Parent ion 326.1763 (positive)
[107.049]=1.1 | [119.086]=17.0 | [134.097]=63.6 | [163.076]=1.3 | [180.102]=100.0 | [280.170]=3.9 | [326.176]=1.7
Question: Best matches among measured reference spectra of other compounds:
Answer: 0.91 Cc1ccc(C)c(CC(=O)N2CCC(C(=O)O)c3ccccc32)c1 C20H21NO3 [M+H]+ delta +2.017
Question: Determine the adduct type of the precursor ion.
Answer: [M+H]+
Question: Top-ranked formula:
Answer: C20H23NO3
Question: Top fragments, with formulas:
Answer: 280.170 C19H22NO+, 180.102 C10H14NO2+, 134.097 C9H12N+, 119.086 C9H11+
Question: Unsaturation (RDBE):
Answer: 10
Question: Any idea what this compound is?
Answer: 2-[2-(4-ethylphenyl)acetamido]-2-methyl-3-phenylpropanoic acid
Question: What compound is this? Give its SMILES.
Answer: CCc1ccc(CC(=O)NC(C)(Cc2ccccc2)C(=O)O)cc1
Question: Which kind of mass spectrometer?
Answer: Bruker timsTOF Pro 2
Question: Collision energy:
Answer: 20 eV
Question: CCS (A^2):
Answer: 175.1
